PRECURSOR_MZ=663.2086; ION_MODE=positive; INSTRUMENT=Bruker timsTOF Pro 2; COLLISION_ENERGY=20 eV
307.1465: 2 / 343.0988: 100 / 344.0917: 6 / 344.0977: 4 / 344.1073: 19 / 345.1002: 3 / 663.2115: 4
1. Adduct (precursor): [2M+Na]+
2. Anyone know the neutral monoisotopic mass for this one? 320.1085
3. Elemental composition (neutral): C15H14F2N4O2
